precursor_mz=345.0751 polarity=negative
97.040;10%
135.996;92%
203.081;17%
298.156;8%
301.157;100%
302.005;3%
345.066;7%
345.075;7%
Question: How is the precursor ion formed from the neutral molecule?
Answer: [M-H]-
Question: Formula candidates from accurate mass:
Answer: C7H16F5N4O4P (-1.6 ppm), C16H15ClN4O3 (-2.6 ppm), C11H23O8PS (-7.9 ppm), C12H23ClO7S (-8.5 ppm); 109 CHNOPSFCl formulas within 10 ppm
Question: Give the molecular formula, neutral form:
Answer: C16H15ClN4O3
Question: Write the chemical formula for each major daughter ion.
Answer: 203.081 C11H11N2O2-, 135.996 C7H3ClN-, 97.040 C4H5N2O-
Question: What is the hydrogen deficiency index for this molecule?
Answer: 11
Question: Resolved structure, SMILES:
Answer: Cn1cc(OC2COCC2NC(=O)c2cc(C#N)ccc2Cl)cn1
Question: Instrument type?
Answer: Bruker timsTOF Pro 2
Question: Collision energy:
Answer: 20/40/60 eV combined
Question: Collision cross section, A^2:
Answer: 181.1
